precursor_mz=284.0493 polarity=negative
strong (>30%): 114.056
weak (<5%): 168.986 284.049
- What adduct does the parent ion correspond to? [M-H]-
- Predicted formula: C13H13ClFNO3
- Assign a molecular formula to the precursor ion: C13H12ClFNO3-
- What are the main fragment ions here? 168.986 C8H3ClFO-, 114.056 C5H8NO2-
- Annotation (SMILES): O=C(O)C1CCCN1C(=O)Cc1c(F)cccc1Cl
- MS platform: Bruker timsTOF Pro 2
- CE: stepped 20/40/60 eV
- Collision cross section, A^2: 175.8
